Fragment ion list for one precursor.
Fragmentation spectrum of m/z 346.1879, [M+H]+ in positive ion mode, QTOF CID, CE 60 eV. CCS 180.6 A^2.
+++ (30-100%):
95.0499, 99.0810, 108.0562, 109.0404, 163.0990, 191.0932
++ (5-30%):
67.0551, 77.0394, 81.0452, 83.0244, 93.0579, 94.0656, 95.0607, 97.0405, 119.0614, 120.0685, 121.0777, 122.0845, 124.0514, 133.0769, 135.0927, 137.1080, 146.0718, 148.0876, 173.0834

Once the [M+H]+ adduct is accounted for, M = 346.1879 - 1.0073 = 345.1806 Da.
37 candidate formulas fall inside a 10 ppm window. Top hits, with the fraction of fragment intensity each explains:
C17H23N5O3 +1.5 ppm, 99%
C11H24N9O2P +4.5 ppm, 99%
C15H22F3N5O +8.6 ppm, 99%
Equal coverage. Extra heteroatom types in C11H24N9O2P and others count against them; C17H23N5O3 stands (+1.5 ppm, RDBE 9).
Sub-formulas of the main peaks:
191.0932 C9H11N4O+, loss of C8H13NO2
109.0404 C5H5N2O+, loss of C12H19N3O2
108.0562 C5H6N3+, loss of C12H18N2O3
99.0810 C6H11O+, loss of C11H13N5O2
95.0499 C6H7O+, loss of C11H17N5O2
Fragment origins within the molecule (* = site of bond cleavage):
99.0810 *C1(OC)CCCC1
95.0499 *C(=O)C1(*)CCCC1
Best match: 2-[1-(1-methoxycyclopentanecarbonyl)-3-methylazetidin-3-yl]-5-(1-methyl-1H-imidazol-4-yl)-1,3,4-oxadiazole (C17H23N5O3), SMILES COC1(C(=O)N2CC(C)(c3nnc(-c4cn(C)cn4)o3)C2)CCCC1
Isomeric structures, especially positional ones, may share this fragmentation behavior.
